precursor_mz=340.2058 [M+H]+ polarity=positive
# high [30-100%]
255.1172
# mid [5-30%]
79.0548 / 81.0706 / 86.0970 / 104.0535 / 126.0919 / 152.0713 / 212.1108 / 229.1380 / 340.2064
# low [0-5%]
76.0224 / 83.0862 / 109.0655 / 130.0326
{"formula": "C17H29N3O2S", "precursor_ion": "C17H30N3O2S+", "smiles": "O=C(NC1CCCC1)NC1CCC(C(=O)N2CCSCC2)CC1", "instrument": "Bruker timsTOF Pro 2", "collision_energy": "stepped 20/40/60 eV", "ccs": "187.1"}
